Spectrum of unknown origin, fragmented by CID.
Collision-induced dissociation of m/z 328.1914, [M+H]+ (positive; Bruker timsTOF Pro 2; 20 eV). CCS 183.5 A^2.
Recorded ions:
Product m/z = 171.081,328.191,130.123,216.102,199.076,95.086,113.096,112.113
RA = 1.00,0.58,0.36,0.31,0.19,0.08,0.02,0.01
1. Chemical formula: C20H25NO3
2. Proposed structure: COc1ccc2cccc(CC(=O)NC3CCC(CO)CC3)c2c1
